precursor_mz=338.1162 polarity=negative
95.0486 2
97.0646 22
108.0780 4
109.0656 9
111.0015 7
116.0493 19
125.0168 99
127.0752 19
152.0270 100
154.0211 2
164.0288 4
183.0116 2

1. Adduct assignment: [M-H]-
2. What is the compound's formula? C17H22ClNO4
3. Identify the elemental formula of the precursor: C17H21ClNO4-
4. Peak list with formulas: 152.0270 C8H7ClN-; 125.0168 C7H6Cl-; 97.0646 C6H9O-
5. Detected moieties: carboxylic acid; tertiary amine; benzene ring; morpholine; aryl chloride
6. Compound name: 3-chloro-2-({3-[(oxolan-2-yl)methyl]morpholin-4-yl}methyl)benzoic acid
7. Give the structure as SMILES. O=C(O)c1cccc(Cl)c1CN1CCOCC1CC1CCCO1
8. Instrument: Bruker timsTOF Pro 2
9. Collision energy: 40 eV
10. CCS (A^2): 176.6
